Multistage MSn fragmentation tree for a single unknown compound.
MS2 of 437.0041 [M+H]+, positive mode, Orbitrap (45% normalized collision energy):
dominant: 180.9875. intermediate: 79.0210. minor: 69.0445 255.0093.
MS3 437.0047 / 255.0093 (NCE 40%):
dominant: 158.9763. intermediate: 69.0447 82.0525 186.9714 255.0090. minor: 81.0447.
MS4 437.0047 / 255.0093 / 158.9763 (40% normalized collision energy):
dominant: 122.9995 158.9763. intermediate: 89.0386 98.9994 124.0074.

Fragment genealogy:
C20H16Cl3N2OS+, minus C9H7ClS gives C11H9Cl2N2O+, minus C4H4N2O gives C7H5Cl2+
- Predicted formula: C20H15Cl3N2OS
- Name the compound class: Organoheterocyclic compounds > Benzothiophenes > 1-benzothiophenes
- Top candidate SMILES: Clc1ccc(C(Cn2ccnc2)OCc2csc3c(Cl)cccc23)c(Cl)c1
- Assigned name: Sertaconazole
